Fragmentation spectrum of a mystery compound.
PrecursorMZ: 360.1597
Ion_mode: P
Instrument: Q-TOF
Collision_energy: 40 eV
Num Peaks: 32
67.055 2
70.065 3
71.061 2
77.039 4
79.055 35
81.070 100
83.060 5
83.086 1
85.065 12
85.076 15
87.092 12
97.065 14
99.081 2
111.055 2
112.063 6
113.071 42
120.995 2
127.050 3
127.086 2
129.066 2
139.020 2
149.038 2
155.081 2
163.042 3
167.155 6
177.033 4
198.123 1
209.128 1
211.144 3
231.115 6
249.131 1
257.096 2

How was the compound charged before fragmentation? [M+H]+
Neutral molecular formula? C15H25N3O5S
2D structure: O=C(NC1CC1)C(=O)N1CCN(S(=O)(=O)CC2CCCCO2)CC1
